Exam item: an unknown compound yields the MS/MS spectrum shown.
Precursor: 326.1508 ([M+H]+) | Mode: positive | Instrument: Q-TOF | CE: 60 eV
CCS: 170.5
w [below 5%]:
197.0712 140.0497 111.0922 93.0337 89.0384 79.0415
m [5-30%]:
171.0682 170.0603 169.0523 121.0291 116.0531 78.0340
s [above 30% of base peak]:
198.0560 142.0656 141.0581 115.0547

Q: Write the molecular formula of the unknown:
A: C18H19N3O3
Q: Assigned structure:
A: CC1CC(=O)NCCN1C(=O)c1ccc(Oc2cccnc2)cc1
